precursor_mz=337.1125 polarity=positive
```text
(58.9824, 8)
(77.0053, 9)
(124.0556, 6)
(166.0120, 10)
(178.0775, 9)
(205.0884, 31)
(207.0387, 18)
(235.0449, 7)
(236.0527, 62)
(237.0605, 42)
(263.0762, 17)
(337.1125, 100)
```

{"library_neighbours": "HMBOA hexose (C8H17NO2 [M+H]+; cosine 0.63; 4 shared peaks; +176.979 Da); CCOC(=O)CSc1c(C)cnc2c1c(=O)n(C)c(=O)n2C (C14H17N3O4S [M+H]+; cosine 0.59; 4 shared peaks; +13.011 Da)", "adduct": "[M+H]+", "neutral_mass": "336.1056", "candidate_formulas": "C15H17FN4O2S (-1.2 ppm), C19H22Cl2O (+1.3 ppm), C9H16F4N4O5 (-1.4 ppm); 39 CHNOPSFCl formulas within 5 ppm", "formula": "C15H17FN4O2S", "smiles": "CCOC(=O)C(C)Sc1nnc2n1CCN2c1ccc(F)cc1", "instrument": "Orbitrap ID-X, MSn scans merged into one pseudo-MS2", "collision_energy": "merged NCE 20/40/45/60"}
